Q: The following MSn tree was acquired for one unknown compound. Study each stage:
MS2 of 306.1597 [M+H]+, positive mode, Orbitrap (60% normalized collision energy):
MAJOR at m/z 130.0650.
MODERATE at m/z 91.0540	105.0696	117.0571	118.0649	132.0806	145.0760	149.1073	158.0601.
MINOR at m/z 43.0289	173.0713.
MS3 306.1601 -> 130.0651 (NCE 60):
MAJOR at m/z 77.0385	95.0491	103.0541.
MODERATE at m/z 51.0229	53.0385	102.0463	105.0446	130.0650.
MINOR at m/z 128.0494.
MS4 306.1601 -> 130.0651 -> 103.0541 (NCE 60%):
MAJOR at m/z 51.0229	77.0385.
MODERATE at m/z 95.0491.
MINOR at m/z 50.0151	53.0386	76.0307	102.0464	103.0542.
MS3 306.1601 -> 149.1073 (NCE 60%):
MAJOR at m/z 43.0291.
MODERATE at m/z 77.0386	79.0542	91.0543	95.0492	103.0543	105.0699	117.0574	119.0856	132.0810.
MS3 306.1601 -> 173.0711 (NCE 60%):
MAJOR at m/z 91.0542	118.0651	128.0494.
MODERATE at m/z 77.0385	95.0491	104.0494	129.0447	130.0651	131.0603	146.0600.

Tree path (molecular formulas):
C19H20N3O+ -(C10H12N2O)-> C9H8N+ -(CHN)-> C8H7+
C19H20N3O+ -(C10H7NO)-> C9H13N2+
C19H20N3O+ -(C9H11N)-> C10H9N2O+
Formula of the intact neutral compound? C19H19N3O. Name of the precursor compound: N'-(2,4-dimethylbenzylidene)-2-(1H-indol-3-yl)acetohydrazide. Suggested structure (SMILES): Cc1ccc(C=NNC(=O)Cc2c[nH]c3ccccc23)c(C)c1.
